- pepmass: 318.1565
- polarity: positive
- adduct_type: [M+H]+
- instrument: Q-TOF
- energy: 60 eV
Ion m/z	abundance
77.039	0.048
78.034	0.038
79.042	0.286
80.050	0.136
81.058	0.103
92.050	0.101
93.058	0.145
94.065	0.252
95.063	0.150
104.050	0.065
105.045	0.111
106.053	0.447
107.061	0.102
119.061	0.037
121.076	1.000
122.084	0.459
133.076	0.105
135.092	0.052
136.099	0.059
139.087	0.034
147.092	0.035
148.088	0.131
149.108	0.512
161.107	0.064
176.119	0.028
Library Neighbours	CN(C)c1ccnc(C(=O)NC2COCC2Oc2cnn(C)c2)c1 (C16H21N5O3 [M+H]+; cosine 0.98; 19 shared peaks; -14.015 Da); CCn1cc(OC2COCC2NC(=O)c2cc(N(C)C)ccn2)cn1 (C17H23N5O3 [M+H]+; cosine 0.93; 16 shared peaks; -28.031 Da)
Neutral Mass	317.1488
Formula	C15H19N5O3
Fragments	149.108 C9H13N2+; 122.084 C7H10N2+; 121.076 C7H9N2+; 106.053 C6H6N2+; 79.042 C5H5N+
Rdbe	9
Groups	amide; pyridine; pyrazole
Smiles	CN(C)c1ccnc(C(=O)NC2COCC2Oc2cn[nH]c2)c1
Name	4-(dimethylamino)-N-[(3S,4S)-4-(1H-pyrazol-4-yloxy)oxolan-3-yl]pyridine-2-carboxamide
